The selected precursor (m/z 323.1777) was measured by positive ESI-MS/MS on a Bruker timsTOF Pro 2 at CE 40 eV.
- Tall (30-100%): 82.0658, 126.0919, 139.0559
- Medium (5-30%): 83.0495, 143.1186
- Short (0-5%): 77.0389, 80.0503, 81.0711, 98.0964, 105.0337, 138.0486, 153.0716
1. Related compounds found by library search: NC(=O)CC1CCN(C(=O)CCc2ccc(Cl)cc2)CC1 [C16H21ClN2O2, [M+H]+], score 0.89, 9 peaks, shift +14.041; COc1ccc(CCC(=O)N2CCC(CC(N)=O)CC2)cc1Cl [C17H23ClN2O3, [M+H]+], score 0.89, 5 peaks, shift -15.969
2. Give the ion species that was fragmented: [M+H]+
3. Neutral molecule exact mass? 322.1693
4. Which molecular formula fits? C17H23FN2O3
5. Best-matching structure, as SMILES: COc1ccc(CCC(=O)N2CCC(CC(N)=O)CC2)cc1F
